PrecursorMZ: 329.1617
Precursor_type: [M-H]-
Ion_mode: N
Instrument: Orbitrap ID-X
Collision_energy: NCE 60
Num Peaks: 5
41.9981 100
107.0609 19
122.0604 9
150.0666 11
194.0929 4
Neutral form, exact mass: 330.1692
Empirical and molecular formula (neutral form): C17H22N4O3
Which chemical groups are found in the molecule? amide; pyridine; pyrazole
SMILES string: Cc1cc(C)c(CNC(=O)c2n[nH]c3c2CC(C)OC3C)c(=O)[nH]1
